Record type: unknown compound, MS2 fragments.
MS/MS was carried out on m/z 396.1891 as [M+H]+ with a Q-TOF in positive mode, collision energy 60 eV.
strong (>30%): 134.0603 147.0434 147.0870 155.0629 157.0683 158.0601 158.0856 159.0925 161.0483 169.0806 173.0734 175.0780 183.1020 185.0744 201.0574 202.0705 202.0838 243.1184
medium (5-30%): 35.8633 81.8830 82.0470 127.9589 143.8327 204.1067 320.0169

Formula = C20H24F3N3O2
Smiles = Cn1cc(CNCC2(C(F)(F)F)CCC2)c(-c2ccc3c(c2)OCCCO3)n1
